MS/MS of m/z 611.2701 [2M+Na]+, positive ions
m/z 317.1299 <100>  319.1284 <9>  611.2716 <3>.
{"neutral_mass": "294.1402", "formula": "C15H22N2O2S", "instrument": "Bruker timsTOF Pro 2", "collision_energy": "20 eV", "ccs": "241.0"}
